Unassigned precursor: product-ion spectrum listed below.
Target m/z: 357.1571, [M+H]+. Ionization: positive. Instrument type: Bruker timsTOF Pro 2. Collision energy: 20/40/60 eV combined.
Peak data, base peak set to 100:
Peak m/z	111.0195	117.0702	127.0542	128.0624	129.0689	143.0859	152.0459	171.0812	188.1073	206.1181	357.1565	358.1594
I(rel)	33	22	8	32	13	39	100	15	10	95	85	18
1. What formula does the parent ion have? C18H21N4O4+
2. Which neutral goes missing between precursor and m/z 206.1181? C6H5N3O2
3. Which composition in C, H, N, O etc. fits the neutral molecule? C18H20N4O4
4. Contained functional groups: carboxylic acid; methoxy; urea; benzene ring; piperidine; pyrimidine
5. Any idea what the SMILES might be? COc1cc(NC(=O)N2CCC(c3ccccc3C(=O)O)CC2)ncn1
